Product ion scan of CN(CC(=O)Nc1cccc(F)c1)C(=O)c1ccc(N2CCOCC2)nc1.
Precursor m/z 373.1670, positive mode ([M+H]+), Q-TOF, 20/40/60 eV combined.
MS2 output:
78.034 | 3; 86.060 | 3; 92.050 | 3; 119.061 | 3; 120.069 | 4; 136.076 | 4; 147.056 | 6; 164.095 | 2; 191.082 | 100; 262.119 | 3; 373.168 | 20
Ion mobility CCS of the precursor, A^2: 198.0
